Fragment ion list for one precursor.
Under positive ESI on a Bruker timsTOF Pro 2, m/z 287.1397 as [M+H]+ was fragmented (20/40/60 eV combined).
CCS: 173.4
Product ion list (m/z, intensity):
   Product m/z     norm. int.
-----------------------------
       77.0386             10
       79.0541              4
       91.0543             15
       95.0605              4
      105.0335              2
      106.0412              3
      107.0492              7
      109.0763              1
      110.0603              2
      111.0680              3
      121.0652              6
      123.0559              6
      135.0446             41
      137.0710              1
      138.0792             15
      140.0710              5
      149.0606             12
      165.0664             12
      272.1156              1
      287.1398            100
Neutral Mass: 286.1317
Precursor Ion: C16H19N2O3+
Fragments: 138.0792 C7H10N2O+, 135.0446 C8H7O2+, 91.0543 C7H7+
Diagnostic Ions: 135.0446 = methylenedioxybenzyl or methoxybenzoyl; 77.0386 = phenyl
Formula: C16H18N2O3
Rdbe: 9
Groups: amide, methoxy, benzene ring, pyridine
Smiles: COc1cc(C(=O)Nc2cn(C)c(=O)cc2C)ccc1C
Name: N-(1,4-dimethyl-6-oxo-1,6-dihydropyridin-3-yl)-3-methoxy-4-methylbenzamide
